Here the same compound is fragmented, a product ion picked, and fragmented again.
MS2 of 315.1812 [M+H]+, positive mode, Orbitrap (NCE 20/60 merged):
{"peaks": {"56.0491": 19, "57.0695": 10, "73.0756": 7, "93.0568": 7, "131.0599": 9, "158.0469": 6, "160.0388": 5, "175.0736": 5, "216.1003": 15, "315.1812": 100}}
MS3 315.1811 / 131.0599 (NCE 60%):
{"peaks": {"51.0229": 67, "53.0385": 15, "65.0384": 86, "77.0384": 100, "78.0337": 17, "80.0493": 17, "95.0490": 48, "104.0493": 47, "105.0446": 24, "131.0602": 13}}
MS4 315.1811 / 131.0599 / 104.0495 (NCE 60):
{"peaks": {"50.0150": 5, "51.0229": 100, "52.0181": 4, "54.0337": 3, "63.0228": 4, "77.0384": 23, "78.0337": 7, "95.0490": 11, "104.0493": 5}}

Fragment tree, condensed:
C17H23N4O2+, minus C9H16N2O2 gives C8H7N2+, minus CHN gives C7H6N+
formula	C17H22N4O2
smiles	c1cc(NC(=O)CC(C)C)ccc1Nc1cc(OC)nc(C)n1
